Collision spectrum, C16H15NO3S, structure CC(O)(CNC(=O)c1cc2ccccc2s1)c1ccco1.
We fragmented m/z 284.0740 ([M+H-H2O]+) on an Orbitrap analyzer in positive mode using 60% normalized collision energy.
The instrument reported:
{161.006: 100.0 [C9H5OS+], 133.011: 22.1 [C8H5S+], 151.021: 10.9, 89.038: 9.0 [C7H5+]}
